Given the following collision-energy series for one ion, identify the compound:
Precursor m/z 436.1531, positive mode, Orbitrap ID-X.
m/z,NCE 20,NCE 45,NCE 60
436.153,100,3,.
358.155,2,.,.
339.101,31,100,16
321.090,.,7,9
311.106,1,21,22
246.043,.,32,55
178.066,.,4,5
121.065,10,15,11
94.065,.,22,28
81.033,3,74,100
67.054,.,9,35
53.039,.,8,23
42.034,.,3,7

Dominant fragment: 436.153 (C23H23ClN5O2+) at low energy, 81.033 (C5H5O+) at high energy.
{"adduct": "[M+H]+", "formula": "C23H22ClN5O2", "smiles": "O=C(NCc1ccco1)C1CCCN(c2nccn3nc(-c4ccccc4Cl)cc23)C1", "name": "1-[2-(2-CHLOROPHENYL)PYRAZOLO[1,5-A]PYRAZIN-4-YL]-N-[(FURAN-2-YL)METHYL]PIPERIDINE-3-CARBOXAMIDE"}
